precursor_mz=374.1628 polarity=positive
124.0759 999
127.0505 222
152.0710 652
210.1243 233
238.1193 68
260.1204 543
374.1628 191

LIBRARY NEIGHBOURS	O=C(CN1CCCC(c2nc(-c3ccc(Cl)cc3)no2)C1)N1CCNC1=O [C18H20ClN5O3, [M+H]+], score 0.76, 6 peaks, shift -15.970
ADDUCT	[M+H]+
FORMULA	C18H20FN5O3
RDBE	11
GROUPS	amide; imide; tertiary amine; urea; benzene ring; piperidine; aryl fluoride
SMILES	O=C(CN1CCCC(c2nc(-c3ccc(F)cc3)no2)C1)N1CCNC1=O
INSTRUMENT	Orbitrap ID-X
COLLISION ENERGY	NCE 30
